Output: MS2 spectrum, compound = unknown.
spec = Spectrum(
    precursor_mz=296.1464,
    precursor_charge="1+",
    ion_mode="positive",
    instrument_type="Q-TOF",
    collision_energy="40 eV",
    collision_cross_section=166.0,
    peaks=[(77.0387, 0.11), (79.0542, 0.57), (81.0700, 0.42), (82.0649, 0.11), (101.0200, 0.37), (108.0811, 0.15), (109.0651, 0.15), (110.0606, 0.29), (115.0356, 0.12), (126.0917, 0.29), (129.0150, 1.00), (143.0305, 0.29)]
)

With [M+H]+ as the ion type, we get M = 296.1464 - 1.0073 = 295.1391.
Taking C16H19F2NO2 from the 22 candidates at 10 ppm (+2.5 ppm error, RDBE 7).
Which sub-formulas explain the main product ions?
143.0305 C7H5F2O+, loss of C9H15NO
129.0150 C6H3F2O+, loss of C10H17NO
101.0200 C5H3F2+, loss of C11H17NO2
81.0700 C6H9+, loss of C10H11F2NO2
79.0542 C6H7+, loss of C10H13F2NO2
Fragment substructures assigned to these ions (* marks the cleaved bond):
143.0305 *COc1ccc(F)cc1F
129.0150 *Oc1ccc(F)cc1F
81.0700 *C(C)(C)CC#C
79.0542 *C(C)(C)CC#C
Compound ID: N-[1-(2,4-difluorophenoxy)propan-2-yl]-2,2-dimethylpent-4-ynamide; molecular formula C16H19F2NO2; SMILES C#CCC(C)(C)C(=O)NC(C)COc1ccc(F)cc1F
